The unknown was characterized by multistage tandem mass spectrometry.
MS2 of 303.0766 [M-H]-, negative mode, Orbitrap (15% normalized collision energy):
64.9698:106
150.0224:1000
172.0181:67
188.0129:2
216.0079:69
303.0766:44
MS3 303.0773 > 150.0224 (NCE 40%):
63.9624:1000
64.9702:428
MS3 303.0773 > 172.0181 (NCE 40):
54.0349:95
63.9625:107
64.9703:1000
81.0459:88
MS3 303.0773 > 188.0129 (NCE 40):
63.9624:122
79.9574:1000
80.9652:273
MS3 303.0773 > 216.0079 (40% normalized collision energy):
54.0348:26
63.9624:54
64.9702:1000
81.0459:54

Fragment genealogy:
C10H15N4O5S- -(C6H7N3O2)-> C4H8NO3S-
C10H15N4O5S- -(C5H9NO3)-> C5H6N3O2S-
C10H15N4O5S- -(C5H9NO2)-> C5H6N3O3S-
C10H15N4O5S- -(C4H9NO)-> C6H6N3O4S-
Which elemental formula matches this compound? C10H16N4O5S. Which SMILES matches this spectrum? N(C(C(=O)O)c1ccnn1C)S(=O)(=O)N1CCOCC1.
